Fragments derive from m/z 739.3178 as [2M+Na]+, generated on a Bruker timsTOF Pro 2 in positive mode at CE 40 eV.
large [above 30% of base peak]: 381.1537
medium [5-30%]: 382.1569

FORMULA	C18H22N4O4
